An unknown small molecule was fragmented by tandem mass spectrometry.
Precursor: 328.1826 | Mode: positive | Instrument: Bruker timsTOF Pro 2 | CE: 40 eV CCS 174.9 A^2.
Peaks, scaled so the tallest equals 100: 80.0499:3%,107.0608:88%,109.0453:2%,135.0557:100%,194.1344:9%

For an [M+H]+ ion, the uncharged species has mass 328.1826 - 1.0073 = 327.1753 Da.
Accurate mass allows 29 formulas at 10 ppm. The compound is C19H22FN3O (+1.9 ppm, 10 rings plus double bonds).
Interpreting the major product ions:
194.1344 C12H17FN+, loss of C7H6N2O
135.0557 C7H7N2O+, loss of C12H16FN
107.0608 C6H7N2+, loss of C13H16FNO
Fragment-to-structure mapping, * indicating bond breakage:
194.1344 *N1CCCC(c2ccc(F)cc2)CC1
135.0557 *C(=O)CCc1ccncn1
107.0608 *CCc1ccncn1
Annotation: O=C(CCc1ccncn1)N1CCCC(c2ccc(F)cc2)CC1, C19H22FN3O
